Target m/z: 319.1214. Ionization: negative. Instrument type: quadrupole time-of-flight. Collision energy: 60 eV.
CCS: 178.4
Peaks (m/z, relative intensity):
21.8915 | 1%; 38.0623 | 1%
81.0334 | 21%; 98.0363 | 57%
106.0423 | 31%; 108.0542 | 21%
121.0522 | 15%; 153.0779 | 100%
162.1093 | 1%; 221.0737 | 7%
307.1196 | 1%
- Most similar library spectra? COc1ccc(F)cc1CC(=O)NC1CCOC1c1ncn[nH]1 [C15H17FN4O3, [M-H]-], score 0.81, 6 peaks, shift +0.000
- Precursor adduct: [M-H]-
- Deduce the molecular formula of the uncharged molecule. C15H17FN4O3
- Key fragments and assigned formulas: 153.0779 C6H9N4O-; 121.0522 C5H5N4-; 98.0363 C3H4N3O-; 81.0334 C5H5O-
- Structure, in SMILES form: Fc1cc(OC)ccc1CC(=O)NC1CCOC1c1ncn[nH]1
- Annotated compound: 2-(2-fluoro-4-methoxyphenyl)-N-[(2R,3S)-2-(1H-1,2,4-triazol-5-yl)oxolan-3-yl]acetamide
